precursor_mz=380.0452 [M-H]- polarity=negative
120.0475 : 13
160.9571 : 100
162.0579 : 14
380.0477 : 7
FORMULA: C18H17Cl2NO4
RDBE: 10
SMILES: O=C1CCc2ccc(OCC(O)COc3ccc(Cl)cc3Cl)cc2N1
INSTRUMENT: Bruker timsTOF Pro 2
COLLISION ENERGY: stepped 20/40/60 eV
CCS: 183.3
